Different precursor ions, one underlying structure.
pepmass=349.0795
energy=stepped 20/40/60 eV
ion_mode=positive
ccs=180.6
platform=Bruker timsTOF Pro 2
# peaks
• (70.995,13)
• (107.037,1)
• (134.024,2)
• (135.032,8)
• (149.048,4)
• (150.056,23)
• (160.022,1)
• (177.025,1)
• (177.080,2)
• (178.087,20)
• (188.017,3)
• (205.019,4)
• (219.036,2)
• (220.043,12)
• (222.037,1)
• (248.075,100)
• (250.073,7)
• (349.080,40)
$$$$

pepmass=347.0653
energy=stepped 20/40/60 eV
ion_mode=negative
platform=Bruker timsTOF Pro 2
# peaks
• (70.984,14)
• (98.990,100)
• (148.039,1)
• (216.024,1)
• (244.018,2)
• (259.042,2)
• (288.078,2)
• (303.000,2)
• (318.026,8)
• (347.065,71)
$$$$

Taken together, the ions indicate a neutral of 348.0722 from 349.0795 as [M+H]+; 348.0726 from 347.0653 as [M-H]-.
{"formula": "C15H16N4O2S2", "fragments": "from the [M+H]+ precursor, 248.075 C13H14NO2S+, 220.043 C11H10NO2S+, 188.017 C10H6NOS+", "smiles": "CCOc1ccc(-c2nc(CSc3nnc[nH]3)cs2)cc1OC"}
